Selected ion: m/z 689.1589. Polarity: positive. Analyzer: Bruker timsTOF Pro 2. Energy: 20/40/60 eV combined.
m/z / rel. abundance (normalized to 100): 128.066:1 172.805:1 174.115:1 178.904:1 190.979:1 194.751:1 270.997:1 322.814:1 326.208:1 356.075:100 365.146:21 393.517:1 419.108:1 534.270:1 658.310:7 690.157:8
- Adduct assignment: [2M+Na]+
- Molecular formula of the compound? C14H17F2NO4S
- Ring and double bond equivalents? 6
- Structure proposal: OCC1CN(S(=O)(=O)c2cccc3c2OCC3)CCC1(F)F
- Identity: [1-(2,3-dihydro-1-benzofuran-7-sulfonyl)-4,4-difluoropiperidin-3-yl]methanol
